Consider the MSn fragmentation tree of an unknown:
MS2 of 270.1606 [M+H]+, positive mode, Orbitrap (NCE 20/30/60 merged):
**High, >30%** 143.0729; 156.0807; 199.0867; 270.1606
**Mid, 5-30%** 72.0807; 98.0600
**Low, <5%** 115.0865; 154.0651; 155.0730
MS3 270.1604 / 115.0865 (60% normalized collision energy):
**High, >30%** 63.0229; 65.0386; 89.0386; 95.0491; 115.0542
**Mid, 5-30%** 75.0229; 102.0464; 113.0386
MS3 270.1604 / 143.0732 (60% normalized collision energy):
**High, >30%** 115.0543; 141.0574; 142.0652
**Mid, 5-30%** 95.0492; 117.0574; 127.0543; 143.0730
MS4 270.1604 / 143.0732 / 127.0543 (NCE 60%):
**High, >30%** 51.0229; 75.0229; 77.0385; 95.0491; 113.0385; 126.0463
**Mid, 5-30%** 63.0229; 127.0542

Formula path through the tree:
C16H20N3O+, minus C11H9N gives C5H11N2O+
C16H20N3O+, minus C6H11N2O gives C10H9N+, minus H2N gives C10H7+
- Top-ranked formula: C16H19N3O
- Can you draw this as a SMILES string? O=C(NCCc1ccc2ncccc2c1)N1CCCC1
